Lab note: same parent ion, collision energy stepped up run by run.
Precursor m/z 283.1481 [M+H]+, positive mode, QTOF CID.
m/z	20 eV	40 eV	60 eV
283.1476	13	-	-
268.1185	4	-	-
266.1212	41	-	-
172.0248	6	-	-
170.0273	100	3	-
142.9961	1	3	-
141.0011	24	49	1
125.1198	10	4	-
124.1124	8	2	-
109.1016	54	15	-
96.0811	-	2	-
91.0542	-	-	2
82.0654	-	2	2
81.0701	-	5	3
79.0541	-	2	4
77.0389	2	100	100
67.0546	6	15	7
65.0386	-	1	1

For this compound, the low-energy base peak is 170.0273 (C7H8NO2S+) and the high-energy base peak is 77.0389 (C6H5+).
Fragments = 266.1212 C14H20NO2S+, 170.0273 C7H8NO2S+, 141.0011 C6H5O2S+, 125.1198 C8H15N+, 109.1016 C8H13+, 77.0389 C6H5+, 67.0546 C5H7+
Formula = C14H22N2O2S
Smiles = NC1(CNS(=O)(=O)c2ccccc2)CCCCCC1
